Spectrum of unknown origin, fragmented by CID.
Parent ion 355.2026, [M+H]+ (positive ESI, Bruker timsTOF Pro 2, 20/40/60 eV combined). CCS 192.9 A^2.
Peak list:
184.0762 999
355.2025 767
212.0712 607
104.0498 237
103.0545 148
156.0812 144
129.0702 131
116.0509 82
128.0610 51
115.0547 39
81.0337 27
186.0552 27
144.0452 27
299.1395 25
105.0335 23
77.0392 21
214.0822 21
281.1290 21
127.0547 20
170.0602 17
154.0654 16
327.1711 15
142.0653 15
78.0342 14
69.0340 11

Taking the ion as [M+H]+, the neutral mass is 355.2026 - 1.0073 = 354.1953 Da.
44 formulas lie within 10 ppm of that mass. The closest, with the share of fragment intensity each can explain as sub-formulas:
C14H26N8OS +0.8 ppm, 58%
C12H28FN6O3P +2.5 ppm, 68%
C21H26N2O3 +2.8 ppm, 94%
C11H24F2N8O3 +3.9 ppm, 66%
C16H27ClN6O +5.2 ppm, 50%
best_formula=C21H26N2O3 ppm_error=+2.8 rdbe=10
Fragments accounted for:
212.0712 C13H10NO2+, loss of C8H17NO
184.0762 C12H10NO+, loss of C9H17NO2
156.0812 C11H10N+, loss of C10H17NO3
116.0509 C8H6N+, loss of C13H21NO3
104.0498 C7H6N+, loss of C14H21NO3
Cleavage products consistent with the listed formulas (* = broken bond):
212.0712 *C(=O)c1nc(-c2ccccc2)oc1C1CC1
184.0762 *c1nc(-c2ccccc2)oc1C1CC1
The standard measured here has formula C21H26N2O3 and structure CC(C)COC1CCN(C(=O)c2nc(-c3ccccc3)oc2C2CC2)C1.
